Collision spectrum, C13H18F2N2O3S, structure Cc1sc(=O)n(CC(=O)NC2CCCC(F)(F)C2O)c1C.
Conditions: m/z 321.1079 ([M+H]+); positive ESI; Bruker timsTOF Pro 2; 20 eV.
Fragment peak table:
(321.1076,34)  (303.0977,37)  (170.0274,1000)  (142.0325,499)  (114.0376,62)
